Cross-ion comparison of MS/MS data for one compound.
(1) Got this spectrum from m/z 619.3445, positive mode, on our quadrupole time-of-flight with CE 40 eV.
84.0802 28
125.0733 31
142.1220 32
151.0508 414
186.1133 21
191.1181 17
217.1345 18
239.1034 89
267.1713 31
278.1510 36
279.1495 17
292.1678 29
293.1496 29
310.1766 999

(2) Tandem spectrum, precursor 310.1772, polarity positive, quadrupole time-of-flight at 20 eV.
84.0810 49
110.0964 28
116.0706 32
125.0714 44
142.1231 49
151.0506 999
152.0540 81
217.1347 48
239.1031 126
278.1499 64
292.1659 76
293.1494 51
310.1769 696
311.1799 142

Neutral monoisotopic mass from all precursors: 309.1686 from 619.3445 as [2M+H]+; 309.1699 from 310.1772 as [M+H]+.
1. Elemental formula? C15H23N3O4
2. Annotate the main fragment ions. from the [2M+H]+ precursor, 310.1766 C15H24N3O4+, 278.1510 C14H20N3O3+, 267.1713 C14H23N2O3+, 151.0508 C7H7N2O2+, 142.1220 C8H16NO+
3. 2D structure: COCC1CN(C(=O)c2cc(C(N)=O)cn2C)CC(C)(C)O1
